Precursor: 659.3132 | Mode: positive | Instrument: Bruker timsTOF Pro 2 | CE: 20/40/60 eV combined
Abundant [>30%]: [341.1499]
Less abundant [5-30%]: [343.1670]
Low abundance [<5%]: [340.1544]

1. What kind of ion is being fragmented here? [2M+Na]+
2. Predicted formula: C15H22N6S
3. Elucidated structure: Cc1cc(N)n(-c2cc(N3CCSC(C(C)C)C3)ncn2)n1
